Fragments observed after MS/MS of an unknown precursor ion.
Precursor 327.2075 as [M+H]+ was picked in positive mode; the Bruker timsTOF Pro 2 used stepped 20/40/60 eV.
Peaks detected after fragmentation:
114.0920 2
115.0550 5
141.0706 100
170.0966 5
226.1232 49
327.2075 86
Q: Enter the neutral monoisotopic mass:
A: 326.1994
Q: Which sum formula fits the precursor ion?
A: C20H27N2O2+
Q: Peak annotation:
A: 226.1232 C15H16NO+; 170.0966 C12H12N+; 141.0706 C11H9+
Q: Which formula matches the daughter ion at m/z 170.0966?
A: C12H12N+
Q: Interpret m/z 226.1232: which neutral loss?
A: C5H11NO
Q: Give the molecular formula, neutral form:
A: C20H26N2O2
Q: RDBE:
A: 9
Q: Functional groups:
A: amide; alcohol; tertiary amine; benzene ring; piperidine
Q: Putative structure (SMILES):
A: O=C(Cc1ccc2ccccc2c1)NCCCN1CCC(O)CC1
Q: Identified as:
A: N-[3-(4-hydroxypiperidin-1-yl)propyl]-2-(naphthalen-2-yl)acetamide
